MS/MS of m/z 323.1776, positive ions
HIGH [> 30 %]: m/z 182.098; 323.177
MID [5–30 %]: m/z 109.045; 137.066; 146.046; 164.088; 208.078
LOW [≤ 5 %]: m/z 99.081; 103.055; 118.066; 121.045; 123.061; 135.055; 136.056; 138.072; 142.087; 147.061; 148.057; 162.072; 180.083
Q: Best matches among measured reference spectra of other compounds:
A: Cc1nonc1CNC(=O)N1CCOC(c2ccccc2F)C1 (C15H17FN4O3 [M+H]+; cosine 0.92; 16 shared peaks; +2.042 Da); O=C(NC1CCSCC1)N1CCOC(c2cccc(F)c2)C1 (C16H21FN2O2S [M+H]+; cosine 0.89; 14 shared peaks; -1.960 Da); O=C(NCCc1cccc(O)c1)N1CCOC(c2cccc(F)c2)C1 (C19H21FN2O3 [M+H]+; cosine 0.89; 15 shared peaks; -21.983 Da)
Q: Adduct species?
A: [M+H]+
Q: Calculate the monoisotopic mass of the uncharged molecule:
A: 322.1693
Q: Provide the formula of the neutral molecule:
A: C17H23FN2O3
Q: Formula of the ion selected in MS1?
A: C17H24FN2O3+
Q: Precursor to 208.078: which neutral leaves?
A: C6H13NO
Q: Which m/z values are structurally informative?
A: 109.045 = fluorobenzyl
Q: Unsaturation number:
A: 7
Q: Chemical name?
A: 2-(3-fluorophenyl)-N-[(oxan-4-yl)methyl]morpholine-4-carboxamide
Q: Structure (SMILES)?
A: c1ccc(C2CN(C(=O)NCC3CCOCC3)CCO2)cc1F
Q: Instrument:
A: Bruker timsTOF Pro 2
Q: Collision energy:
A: stepped 20/40/60 eV
